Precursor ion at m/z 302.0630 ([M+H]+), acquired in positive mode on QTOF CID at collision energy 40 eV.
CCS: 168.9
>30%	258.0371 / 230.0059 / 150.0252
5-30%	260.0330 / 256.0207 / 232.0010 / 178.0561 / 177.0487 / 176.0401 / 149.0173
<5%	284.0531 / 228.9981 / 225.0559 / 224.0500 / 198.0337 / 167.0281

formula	C11H15N3O3S2
smiles	CCn1c(SCCO)nc2cc(S(N)(=O)=O)ccc21
